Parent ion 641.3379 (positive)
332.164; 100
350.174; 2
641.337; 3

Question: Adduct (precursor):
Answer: [2M+Na]+
Question: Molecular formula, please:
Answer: C17H24FNO3
Question: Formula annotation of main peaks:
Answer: 332.164 C17H24FNNaO3+
Question: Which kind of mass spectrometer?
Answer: Bruker timsTOF Pro 2
Question: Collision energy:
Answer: 20 eV
Question: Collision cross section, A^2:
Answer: 255.3
